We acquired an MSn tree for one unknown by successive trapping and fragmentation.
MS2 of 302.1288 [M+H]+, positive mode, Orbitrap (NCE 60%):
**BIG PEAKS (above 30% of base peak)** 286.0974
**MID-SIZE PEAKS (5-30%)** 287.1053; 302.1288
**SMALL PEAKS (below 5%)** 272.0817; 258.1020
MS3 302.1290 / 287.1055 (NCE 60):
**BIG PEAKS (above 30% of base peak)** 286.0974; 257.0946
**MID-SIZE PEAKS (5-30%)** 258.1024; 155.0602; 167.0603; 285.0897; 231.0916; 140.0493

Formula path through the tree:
C19H16N3O+, minus CH3 gives C18H13N3O+
Candidate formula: C19H15N3O
Ontology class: Diazanaphthalenes
What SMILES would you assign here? CN1C2=C3N=c4ccccc4=C3CCN2C(=O)c2ccccc21
So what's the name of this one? Dehydroevodiamine
Anyone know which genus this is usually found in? Tetradium
